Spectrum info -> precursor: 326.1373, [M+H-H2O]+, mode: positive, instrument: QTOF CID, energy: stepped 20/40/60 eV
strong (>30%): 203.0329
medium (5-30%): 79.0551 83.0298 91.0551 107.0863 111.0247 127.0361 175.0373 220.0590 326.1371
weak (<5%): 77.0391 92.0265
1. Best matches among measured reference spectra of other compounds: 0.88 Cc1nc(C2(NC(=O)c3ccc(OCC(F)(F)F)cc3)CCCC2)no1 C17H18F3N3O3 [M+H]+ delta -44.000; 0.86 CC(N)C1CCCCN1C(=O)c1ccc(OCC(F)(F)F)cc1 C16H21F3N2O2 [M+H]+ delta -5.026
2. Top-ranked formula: C17H20F3NO3
3. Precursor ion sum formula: C17H19F3NO2+
4. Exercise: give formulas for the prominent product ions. 220.0590 C9H9F3NO2+, 203.0329 C9H6F3O2+, 175.0373 C8H6F3O+, 83.0298 C2H5F2O+, 77.0391 C6H5+
5. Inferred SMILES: C(F)(F)(F)COc1cccc(C(=O)NCC2(C3(O)CCC3)CC2)c1
